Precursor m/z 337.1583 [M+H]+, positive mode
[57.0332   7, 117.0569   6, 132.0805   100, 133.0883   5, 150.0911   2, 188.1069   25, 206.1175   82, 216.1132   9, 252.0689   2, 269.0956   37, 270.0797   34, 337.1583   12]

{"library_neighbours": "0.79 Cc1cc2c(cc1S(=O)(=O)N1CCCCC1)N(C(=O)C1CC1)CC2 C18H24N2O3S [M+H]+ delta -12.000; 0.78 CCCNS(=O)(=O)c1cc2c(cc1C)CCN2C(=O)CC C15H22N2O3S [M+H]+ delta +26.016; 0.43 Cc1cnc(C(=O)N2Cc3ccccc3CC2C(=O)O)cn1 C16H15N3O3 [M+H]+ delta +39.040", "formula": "C17H24N2O3S", "fragments": "269.0956 C12H17N2O3S+, 188.1069 C12H14NO+, 132.0805 C9H10N+", "groups": "amide; sulfonamide; benzene ring", "smiles": "CCC(=O)N1CCc2cc(C)c(S(=O)(=O)NC3CCCC3)cc21", "name": "N-CYCLOPENTYL-5-METHYL-1-PROPANOYL-2,3-DIHYDRO-1H-INDOLE-6-SULFONAMIDE", "instrument": "Orbitrap ID-X", "collision_energy": "merged NCE 20/30/60"}
